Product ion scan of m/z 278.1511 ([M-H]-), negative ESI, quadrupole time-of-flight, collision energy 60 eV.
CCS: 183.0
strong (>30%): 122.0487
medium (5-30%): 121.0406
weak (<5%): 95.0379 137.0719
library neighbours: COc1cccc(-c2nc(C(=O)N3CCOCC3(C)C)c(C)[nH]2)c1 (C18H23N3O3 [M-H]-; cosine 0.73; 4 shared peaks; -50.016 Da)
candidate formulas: C14H21N3O3 (+0.3 ppm), C12H26NO4P (-5.6 ppm), C14H21F4N (-9.4 ppm); 12 CHNOPSFCl formulas within 10 ppm
formula: C14H21N3O3
fragments: 122.0487 C6H6N2O-, 121.0406 C6H5N2O-
smiles: Cc1cc(=O)n(C)cc1NC(=O)NC(C)C1CCCO1
